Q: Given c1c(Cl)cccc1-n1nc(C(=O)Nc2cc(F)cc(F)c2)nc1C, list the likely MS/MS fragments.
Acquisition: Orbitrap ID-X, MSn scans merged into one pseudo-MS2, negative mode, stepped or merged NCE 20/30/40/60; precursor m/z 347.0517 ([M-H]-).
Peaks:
Mass: 41.014; 65.014; 126.012; 150.011; 151.007; 192.033; 347.050
abundance: 19; 7; 4; 4; 4; 100; 11
